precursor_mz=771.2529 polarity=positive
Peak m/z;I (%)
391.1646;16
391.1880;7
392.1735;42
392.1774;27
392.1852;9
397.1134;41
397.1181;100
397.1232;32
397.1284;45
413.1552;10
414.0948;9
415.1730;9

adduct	[2M+Na]+
formula	C19H22N2O4S
instrument	Bruker timsTOF Pro 2
collision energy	20 eV
ccs	276.0
